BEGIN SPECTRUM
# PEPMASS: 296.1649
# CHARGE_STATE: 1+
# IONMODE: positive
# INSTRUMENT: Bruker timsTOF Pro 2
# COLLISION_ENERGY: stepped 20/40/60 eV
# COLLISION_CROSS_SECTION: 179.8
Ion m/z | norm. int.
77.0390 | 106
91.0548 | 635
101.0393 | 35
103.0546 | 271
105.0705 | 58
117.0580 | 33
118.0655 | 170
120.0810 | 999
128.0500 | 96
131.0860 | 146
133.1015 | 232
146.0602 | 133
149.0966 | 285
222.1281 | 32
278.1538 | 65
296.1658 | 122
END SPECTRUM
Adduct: [M+H-CH3OH]+
Formula: C20H25NO3
Precursor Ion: C19H22NO2+
Fragments: 149.0966 C10H13O+, 146.0602 C9H8NO+, 133.1015 C10H13+, 131.0860 C10H11+, 120.0810 C8H10N+, 118.0655 C8H8N+, 103.0546 C8H7+, 91.0548 C7H7+
Smiles: COC(CNC(=O)C(C)(O)C(C)c1ccccc1)c1ccccc1
